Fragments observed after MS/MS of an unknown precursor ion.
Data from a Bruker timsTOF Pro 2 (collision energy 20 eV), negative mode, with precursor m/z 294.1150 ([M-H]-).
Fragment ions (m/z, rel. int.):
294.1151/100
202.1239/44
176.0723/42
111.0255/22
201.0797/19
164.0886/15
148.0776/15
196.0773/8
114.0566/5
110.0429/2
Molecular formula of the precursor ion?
C15H17FNO4-
Q: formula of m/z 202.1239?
C13H16NO-
Precursor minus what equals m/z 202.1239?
C2HFO3
What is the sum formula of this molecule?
C15H18FNO4
Sum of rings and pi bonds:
7
Assigned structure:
CCC(Oc1ccccc1F)C(=O)N1CCC(C(=O)O)C1
